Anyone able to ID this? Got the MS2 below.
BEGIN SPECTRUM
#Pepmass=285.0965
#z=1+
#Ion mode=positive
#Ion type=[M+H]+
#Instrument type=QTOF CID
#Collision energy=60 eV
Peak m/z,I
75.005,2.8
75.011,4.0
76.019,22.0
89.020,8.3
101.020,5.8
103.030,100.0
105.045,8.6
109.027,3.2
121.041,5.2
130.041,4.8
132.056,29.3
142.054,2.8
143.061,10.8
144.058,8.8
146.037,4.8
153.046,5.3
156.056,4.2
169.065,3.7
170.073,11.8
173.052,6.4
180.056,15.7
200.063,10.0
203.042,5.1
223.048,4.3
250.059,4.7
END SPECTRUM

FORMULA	C12H11F3N4O
SMILES	N#Cc1ccnc(N2CC(C(N)=O)C(C(F)(F)F)C2)c1
